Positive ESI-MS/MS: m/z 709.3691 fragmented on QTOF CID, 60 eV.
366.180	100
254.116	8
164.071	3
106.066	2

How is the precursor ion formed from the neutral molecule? [2M+Na]+. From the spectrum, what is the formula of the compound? C19H25N3O3. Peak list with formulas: 366.180 C19H25N3NaO3+, 254.116 C14H17NNaO2+. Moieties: amide; benzene ring. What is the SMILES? CCCc1nc(C(NC(=O)COC2CCCC2)c2ccccc2)no1.
